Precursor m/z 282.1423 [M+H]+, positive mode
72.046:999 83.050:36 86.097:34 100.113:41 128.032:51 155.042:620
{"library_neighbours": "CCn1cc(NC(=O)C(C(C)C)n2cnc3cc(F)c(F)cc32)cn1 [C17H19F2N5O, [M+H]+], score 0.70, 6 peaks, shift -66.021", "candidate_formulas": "C12H22F2NO2P (-2.1 ppm), C14H17F2N3O (+3.8 ppm), C11H21F2N3OS (-8.2 ppm), C9H17F6N3 (+8.4 ppm); 17 CHNOPSFCl formulas within 10 ppm", "formula": "C14H17F2N3O", "precursor_ion": "C14H18F2N3O+", "fragments": "155.042 C7H5F2N2+, 100.113 C6H14N+, 86.097 C5H12N+, 83.050 C5H7O+, 72.046 C3H6NO+", "smiles": "CC(C)C(C(=O)N(C)C)n1cnc2cc(F)c(F)cc21", "name": "2-(5,6-difluoro-1H-1,3-benzodiazol-1-yl)-N,N,3-trimethylbutanamide", "instrument": "Bruker timsTOF Pro 2", "collision_energy": "40 eV"}
